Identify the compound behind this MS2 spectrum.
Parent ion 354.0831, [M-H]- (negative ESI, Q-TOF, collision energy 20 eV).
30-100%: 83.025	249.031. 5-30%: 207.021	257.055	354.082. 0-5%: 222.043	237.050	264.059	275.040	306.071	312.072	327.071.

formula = C16H16ClF2N3O2
smiles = c1(Cl)ccc(C(NC(=O)C2CCC(F)(F)C2)c2noc(C)n2)cc1
